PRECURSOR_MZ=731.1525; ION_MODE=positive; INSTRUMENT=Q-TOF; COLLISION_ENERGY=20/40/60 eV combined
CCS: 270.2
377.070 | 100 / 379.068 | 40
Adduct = [2M+Na]+
Neutral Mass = 354.0805
Formula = C16H19ClN2O3S
